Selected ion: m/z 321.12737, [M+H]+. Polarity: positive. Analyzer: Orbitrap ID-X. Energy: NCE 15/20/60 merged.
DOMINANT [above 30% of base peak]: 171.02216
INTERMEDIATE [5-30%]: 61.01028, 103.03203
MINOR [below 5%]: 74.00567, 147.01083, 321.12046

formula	C16H20N2O3S
smiles	CCCOc1ccc(Cc2c(O)nc(SC)[nH]c2=O)cc1C
